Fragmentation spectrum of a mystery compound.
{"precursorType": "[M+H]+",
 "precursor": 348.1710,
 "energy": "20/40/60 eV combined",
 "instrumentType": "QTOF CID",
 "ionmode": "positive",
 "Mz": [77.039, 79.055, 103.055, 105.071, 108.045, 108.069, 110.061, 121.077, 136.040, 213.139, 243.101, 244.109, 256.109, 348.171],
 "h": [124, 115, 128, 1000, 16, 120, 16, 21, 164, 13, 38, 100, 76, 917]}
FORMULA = C21H21N3O2
SMILES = Cc1cc(=O)[nH]cc1C(=O)Nc1ccc(NCCc2ccccc2)cc1
